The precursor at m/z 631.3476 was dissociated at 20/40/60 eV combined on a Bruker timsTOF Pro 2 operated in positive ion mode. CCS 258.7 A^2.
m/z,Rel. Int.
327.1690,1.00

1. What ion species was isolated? [2M+Na]+
2. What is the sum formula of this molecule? C17H24N2O3
3. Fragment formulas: 327.1690 C17H24N2NaO3+
